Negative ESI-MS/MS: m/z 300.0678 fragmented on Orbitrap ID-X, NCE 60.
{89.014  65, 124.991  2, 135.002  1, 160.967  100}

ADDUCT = [M-H]-
FORMULA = C13H17Cl2N3O
FRAGMENTS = 89.014 C5HN2-
SMILES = C(=O)(Nc1cc(Cl)nc(Cl)c1)NC1CCCCCC1
